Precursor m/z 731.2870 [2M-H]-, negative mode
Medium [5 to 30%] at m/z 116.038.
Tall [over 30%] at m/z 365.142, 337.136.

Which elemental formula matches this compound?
C15H22N6O3S
Which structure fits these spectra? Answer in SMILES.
O1C(C)CN(CCNS(=O)(=O)c2cccc(-n3cnnn3)c2)CC1C
Name:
N-[2-(2,6-dimethylmorpholin-4-yl)ethyl]-3-(1H-1,2,3,4-tetrazol-1-yl)benzene-1-sulfonamide
Instrument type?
Bruker timsTOF Pro 2
CE:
stepped 20/40/60 eV
Collision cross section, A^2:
254.8
